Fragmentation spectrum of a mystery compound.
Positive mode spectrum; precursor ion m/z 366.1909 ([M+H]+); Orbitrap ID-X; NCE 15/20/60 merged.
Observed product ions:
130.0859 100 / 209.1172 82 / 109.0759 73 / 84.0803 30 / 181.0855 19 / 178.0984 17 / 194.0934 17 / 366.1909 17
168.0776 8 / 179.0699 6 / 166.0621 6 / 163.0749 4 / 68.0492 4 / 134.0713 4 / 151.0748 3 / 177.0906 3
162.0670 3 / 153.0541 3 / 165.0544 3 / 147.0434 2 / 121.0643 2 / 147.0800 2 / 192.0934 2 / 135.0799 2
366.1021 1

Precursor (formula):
C19H28NO6+
Which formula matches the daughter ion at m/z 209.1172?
C12H17O3+
Which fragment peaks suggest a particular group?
84.0803 = tetrahydropyridinium (piperidine type)
What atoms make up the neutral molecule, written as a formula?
C19H27NO6
What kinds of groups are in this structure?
carboxylic acid, amide, methoxy, benzene ring, piperidine
Q: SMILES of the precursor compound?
CCC(C(=O)N1CCCCC1C(=O)O)c1cc(OC)c(OC)c(OC)c1
